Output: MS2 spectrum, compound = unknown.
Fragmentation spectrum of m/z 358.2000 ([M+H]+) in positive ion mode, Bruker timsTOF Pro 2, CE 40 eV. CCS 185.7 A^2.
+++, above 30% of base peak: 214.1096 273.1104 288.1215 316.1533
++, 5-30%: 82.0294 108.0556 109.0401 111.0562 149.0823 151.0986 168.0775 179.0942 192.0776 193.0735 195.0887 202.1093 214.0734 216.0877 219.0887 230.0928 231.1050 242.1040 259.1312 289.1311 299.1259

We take [M+H]+, so the intact neutral weighs 358.2000 - 1.0073 = 357.1927 Da.
Considering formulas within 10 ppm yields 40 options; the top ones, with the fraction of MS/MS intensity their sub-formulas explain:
C14H32FN3O2S2 +2.0 ppm, 56%
C17H23N7O2 +3.9 ppm, 90%
C13H28FN3O7 +4.5 ppm, 60%
C17H23N7O2 is favoured by the fragmentation data (+3.9 ppm; RDBE 10).
Identify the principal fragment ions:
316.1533 C14H18N7O2+, loss of propene (C3H6)
288.1215 C12H14N7O2+, loss of C5H10
259.1312 C12H15N6O+, loss of C5H9NO
219.0887 C10H11N4O2+, loss of C7H13N3
168.0775 C7H10N3O2+, loss of C10H14N4
151.0986 C7H11N4+, loss of C10H13N3O2
109.0401 C5H5N2O+, loss of C12H19N5O
Interpreted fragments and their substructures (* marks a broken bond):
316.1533 *n1cnnc1C1CCN(c2c(C#N)c(=O)n(C)c(=O)n2C)CC1
151.0986 *N1CCC(c2nncn2*)CC1
What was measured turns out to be CC(C)n1cnnc1C1CCN(c2c(C#N)c(=O)n(C)c(=O)n2C)CC1, i.e. C17H23N7O2.
